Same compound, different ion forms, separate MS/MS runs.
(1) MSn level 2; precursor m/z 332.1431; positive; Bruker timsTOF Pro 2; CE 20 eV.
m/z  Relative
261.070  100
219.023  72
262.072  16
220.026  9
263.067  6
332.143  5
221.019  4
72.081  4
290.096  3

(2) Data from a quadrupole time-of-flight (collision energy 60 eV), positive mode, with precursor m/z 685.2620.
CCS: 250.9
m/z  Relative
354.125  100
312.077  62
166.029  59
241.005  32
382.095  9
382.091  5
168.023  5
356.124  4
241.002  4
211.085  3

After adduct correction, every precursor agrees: 331.1358 from 332.1431 as [M+H]+; 331.1364 from 685.2620 as [2M+Na]+.
{"formula": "C17H21N3O2S", "fragments": "from the [M+H]+ precursor, 261.070 C13H13N2O2S+; 219.023 C10H7N2O2S+; 72.081 C4H10N+", "smiles": "CC(C)n1c(SCC(=O)N2CCCC2)nc2ccccc2c1=O"}
